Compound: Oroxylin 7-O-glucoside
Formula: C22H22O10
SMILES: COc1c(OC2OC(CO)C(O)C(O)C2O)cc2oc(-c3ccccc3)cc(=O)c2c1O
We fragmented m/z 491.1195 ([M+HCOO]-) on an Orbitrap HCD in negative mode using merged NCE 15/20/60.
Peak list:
BEGIN PEAKS
44.9976 ... 6 "CHO2-"
224.0470 ... 9 "C14H8O3-"
239.0340 ... 12 "C14H7O4-"
267.0289 ... 100 "C15H7O5-"
268.0367 ... 86 "C15H8O5-"
269.0443 ... 3 "C15H9O5-"
283.0601 ... 66 "C16H11O5-"
445.1132 ... 75 "C22H21O10-"
END PEAKS
